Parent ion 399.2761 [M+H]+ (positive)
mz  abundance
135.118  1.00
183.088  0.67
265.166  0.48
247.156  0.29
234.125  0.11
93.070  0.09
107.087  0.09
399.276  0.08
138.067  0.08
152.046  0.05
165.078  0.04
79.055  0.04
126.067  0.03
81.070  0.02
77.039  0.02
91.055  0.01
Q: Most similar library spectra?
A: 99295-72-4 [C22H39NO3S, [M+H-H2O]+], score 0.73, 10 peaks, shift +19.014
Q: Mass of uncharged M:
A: 398.2682
Q: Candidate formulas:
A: C20H35FN4O3 (-1.2 ppm), C23H34N4O2 (+1.6 ppm), C12H34N10O5 (-6.4 ppm), C18H32F2N8 (-7.5 ppm); 38 CHNOPSFCl formulas within 10 ppm
Q: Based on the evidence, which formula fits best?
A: C23H34N4O2
Q: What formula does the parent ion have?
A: C23H35N4O2+
Q: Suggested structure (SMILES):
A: C1C2CC3CC1C(N(C)C(=O)c1cnn(CC(=O)NC4CCCCC4)c1)C(C3)C2
Q: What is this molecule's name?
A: N-(adamantan-2-yl)-1-[(cyclohexylcarbamoyl)methyl]-N-methyl-1H-pyrazole-4-carboxamide
Q: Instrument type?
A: Bruker timsTOF Pro 2
Q: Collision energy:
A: 40 eV
Q: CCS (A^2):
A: 206.5
